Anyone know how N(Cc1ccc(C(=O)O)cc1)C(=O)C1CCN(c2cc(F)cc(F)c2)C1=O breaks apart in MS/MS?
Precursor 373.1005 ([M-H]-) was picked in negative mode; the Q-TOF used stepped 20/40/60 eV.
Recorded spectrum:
113.0215;11 C6H3F2-
128.0322;16 C6H4F2N-
150.0559;25 C8H8NO2-
168.0629;16 C9H8F2N-
176.0349;20 C9H6NO3-
196.0589;15 C10H8F2NO-
373.1010;100 C19H15F2N2O4-
